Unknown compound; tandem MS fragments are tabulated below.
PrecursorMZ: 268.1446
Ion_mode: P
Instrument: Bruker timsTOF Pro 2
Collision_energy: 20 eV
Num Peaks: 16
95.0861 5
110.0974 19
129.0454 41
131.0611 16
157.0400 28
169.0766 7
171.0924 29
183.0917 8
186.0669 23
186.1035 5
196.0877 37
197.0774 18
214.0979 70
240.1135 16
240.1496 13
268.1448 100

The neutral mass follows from [M+H]+ as 268.1446 - 1.0073 = 267.1373 Da.
The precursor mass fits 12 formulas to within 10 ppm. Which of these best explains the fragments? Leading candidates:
C16H17N3O +0.6 ppm, 95%
C8H21N5O3S +3.0 ppm, 77%
C9H14FN9 +6.4 ppm, 91%
Discriminating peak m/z 240.1496: C16H17N3O explains as C15H18N3+; C9H14FN9 has no candidate.
The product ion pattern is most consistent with C16H17N3O (mass error +0.6 ppm, RDBE 10).
Explaining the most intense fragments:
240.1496 C15H18N3+, loss of carbon monoxide (CO)
240.1135 C14H14N3O+, loss of ethylene (C2H4)
214.0979 C12H12N3O+, loss of C4H6
196.0877 C12H10N3+, loss of C4H8O
186.0669 C10H8N3O+, loss of C6H10
157.0400 C9H5N2O+, loss of C7H13N
131.0611 C8H7N2+, loss of C8H11NO
129.0454 C8H5N2+, loss of C8H13NO
110.0974 C7H12N+, loss of C9H6N2O
Cleavage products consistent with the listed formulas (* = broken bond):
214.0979 *N(C(=O)c1cnc2ccccc2n1)C1CC1
186.0669 *CN(*)C(=O)c1cnc2ccccc2n1
157.0400 *C(=O)c1cnc2ccccc2n1
131.0611 *c1cnc2ccccc2n1
With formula C16H17N3O, the structure that explains the spectrum is c1(C(=O)N(CC2CC2)C2CC2)cnc2ccccc2n1.
